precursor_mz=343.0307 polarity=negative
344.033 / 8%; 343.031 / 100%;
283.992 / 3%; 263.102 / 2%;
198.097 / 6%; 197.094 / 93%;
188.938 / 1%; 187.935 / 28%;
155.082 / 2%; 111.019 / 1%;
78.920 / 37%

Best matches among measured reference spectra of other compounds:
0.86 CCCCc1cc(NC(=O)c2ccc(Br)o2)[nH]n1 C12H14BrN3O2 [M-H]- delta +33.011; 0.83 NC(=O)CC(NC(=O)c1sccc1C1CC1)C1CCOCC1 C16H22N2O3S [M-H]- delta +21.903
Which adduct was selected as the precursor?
[M-H]-
Assigned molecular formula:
C13H17BrN2O4
Interpreted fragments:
197.094 C9H13N2O3-, 187.935 C5H3BrNO2-, 78.920 Br-
Candidate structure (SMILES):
c1cc(Br)oc1C(=O)NC(CC(N)=O)C1CCOCC1
Assigned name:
3-[(5-bromofuran-2-yl)formamido]-3-(oxan-4-yl)propanamide
Which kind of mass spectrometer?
Bruker timsTOF Pro 2
Energy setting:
stepped 20/40/60 eV
Collision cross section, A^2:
173.7
